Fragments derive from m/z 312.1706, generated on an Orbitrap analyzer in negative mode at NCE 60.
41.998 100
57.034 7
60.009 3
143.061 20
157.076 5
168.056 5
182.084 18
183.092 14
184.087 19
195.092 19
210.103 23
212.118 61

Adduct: [M-H]-
Formula: C18H23N3O2
Neutral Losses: C5H8O2 (a Boc group, as isobutene + CO2) to 212.118
Rdbe: 9
Smiles: CC(C)(C)OC(=O)N1CCCC1c1ncc(-c2ccccc2)[nH]1
